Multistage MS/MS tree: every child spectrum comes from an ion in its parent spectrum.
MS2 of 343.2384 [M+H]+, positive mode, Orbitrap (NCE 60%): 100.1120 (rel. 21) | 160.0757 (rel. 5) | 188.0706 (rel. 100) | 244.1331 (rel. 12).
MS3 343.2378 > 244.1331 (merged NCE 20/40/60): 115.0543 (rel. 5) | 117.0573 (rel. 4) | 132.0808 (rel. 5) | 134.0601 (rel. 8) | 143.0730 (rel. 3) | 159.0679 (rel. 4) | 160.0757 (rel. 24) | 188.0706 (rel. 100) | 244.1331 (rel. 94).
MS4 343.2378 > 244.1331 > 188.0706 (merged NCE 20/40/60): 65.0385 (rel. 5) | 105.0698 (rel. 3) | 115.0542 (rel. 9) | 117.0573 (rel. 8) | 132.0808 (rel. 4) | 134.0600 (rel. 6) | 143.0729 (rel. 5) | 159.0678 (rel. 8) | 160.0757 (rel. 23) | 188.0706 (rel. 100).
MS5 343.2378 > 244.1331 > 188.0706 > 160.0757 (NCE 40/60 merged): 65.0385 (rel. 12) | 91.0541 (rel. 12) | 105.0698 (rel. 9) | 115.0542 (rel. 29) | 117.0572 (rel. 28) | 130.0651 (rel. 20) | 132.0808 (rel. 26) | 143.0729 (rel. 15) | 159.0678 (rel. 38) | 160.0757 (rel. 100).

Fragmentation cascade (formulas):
C21H31N2O2+ -(C6H13N)-> C15H18NO2+ -(C4H8)-> C11H10NO2+ -(CO)-> C10H10NO+
formula: C21H30N2O2
smiles: Cc1[nH]c2ccc(OCC(C)C)cc2c(=O)c1CN1CCC(C)CC1
